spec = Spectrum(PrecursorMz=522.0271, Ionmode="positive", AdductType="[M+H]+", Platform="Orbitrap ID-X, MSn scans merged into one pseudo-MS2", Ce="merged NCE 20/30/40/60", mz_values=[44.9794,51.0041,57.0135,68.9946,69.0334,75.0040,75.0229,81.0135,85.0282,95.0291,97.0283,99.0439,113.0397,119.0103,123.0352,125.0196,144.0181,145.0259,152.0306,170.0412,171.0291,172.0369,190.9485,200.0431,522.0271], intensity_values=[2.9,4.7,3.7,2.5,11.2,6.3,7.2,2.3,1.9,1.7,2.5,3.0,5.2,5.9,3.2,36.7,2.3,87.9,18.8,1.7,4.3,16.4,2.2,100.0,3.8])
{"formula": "C20H16Cl2F3N3O4S", "class": "Triazoles", "smiles": "OCC1OC(Sc2ccc(Cl)c(Cl)c2)C(O)C(n2cc(-c3cc(F)c(F)c(F)c3)nn2)C1O"}
